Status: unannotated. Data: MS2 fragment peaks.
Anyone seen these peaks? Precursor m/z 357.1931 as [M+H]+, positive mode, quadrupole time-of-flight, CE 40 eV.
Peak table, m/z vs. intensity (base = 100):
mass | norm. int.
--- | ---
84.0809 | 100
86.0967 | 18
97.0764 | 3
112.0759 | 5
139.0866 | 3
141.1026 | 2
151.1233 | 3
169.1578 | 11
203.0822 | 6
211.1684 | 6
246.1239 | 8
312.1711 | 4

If [M+H]+ is correct, the neutral compound is 357.1931 - 1.0073 = 356.1858 Da.
49 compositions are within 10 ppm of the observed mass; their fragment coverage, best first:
C12H24N10OS +0.8 ppm, 100%
C19H24N4O3 +2.8 ppm, 100%
C14H25ClN8O +5.2 ppm, 100%
Parsimony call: C19H24N4O3 (+2.8 ppm, RDBE 10) beats C12H24N10OS, which covers the fragments equally but needs more heteroatom kinds.
Candidate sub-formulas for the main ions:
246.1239 C13H16N3O2+, loss of C6H9NO
203.0822 C11H11N2O2+, loss of C8H14N2O
112.0759 C6H10NO+, loss of C13H15N3O2
86.0967 C5H12N+, loss of C14H13N3O3
84.0809 C5H10N+, loss of C14H15N3O3
Here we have 2-{2-oxo-2-[4-(2-oxoazepan-3-yl)piperazin-1-yl]ethoxy}benzonitrile, C19H24N4O3, whose SMILES is N#Cc1ccccc1OCC(=O)N1CCN(C2CCCCNC2=O)CC1.
